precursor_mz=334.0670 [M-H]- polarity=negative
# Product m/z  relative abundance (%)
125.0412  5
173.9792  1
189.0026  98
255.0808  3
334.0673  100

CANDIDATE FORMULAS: C15H14FN3O3S (+0.9 ppm), C10H20F2NO5PS (-7.5 ppm), C11H20ClF2NO4S (-8.0 ppm); 87 CHNOPSFCl formulas within 10 ppm
FORMULA: C15H14FN3O3S
NAME: N-[5-cyano-2-(methylamino)phenyl]-3-fluoro-4-methoxybenzene-1-sulfonamide
SMILES: CNc1ccc(C#N)cc1NS(=O)(=O)c1ccc(OC)c(F)c1
INSTRUMENT: Bruker timsTOF Pro 2
COLLISION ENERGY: 20 eV
CCS: 174.6
